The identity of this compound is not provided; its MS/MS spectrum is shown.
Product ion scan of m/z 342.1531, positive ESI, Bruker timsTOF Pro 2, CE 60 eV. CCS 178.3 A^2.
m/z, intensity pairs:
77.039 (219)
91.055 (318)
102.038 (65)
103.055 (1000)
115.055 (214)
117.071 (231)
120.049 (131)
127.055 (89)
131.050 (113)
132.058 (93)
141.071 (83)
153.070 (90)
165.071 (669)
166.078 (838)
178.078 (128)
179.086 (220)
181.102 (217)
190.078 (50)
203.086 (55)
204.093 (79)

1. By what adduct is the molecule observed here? [M+H]+
2. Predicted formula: C20H23NO2S
3. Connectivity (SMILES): O=C(CC(Cc1ccccc1)c1ccccc1)N1CCS(=O)CC1
4. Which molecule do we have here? 4-(3,4-diphenylbutanoyl)-1lambda4-thiomorpholin-1-one
